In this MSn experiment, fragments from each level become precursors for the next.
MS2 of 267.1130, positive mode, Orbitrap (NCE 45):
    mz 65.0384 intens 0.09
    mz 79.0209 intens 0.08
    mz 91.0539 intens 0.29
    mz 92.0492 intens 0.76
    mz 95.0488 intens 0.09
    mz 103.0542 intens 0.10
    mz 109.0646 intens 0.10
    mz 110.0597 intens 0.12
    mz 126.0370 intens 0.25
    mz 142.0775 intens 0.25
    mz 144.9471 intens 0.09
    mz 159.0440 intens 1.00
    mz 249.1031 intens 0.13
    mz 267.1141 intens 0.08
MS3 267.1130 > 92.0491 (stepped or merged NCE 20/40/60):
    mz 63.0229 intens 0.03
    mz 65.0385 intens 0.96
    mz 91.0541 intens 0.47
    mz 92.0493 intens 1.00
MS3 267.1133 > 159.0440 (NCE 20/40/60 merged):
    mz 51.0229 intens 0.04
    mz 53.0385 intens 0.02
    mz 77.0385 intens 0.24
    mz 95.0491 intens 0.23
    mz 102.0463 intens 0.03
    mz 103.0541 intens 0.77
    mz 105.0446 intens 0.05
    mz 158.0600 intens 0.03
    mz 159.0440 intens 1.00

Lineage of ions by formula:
C16H15N2O2+ -(C10H9NO2)-> C6H6N+
C16H15N2O2+ -(C6H8N2)-> C10H7O2+
1. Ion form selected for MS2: [M+H]+
2. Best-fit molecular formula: C16H14N2O2
3. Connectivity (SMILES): Cc1cccc2cc(C(=O)NCc3cccnc3)oc12
